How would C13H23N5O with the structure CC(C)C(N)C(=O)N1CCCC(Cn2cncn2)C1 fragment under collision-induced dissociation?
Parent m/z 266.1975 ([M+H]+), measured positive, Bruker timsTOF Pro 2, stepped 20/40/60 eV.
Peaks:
DOMINANT, above 30% of base peak: 167.1301
INTERMEDIATE, 5-30%: 266.1984, 98.0976, 72.0822
Ion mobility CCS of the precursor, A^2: 158.5
